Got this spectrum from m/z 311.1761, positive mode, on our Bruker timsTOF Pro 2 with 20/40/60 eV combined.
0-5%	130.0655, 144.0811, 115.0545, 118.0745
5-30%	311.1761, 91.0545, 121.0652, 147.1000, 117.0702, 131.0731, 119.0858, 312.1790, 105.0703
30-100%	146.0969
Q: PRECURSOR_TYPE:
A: [M+H]+
Q: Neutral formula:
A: C19H22N2O2
Q: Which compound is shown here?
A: N-[(2-methoxyphenyl)methyl]-2-(1,2,3,4-tetrahydroisoquinolin-2-yl)acetamide
Q: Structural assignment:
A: COc1ccccc1CNC(=O)CN1CCc2ccccc2C1
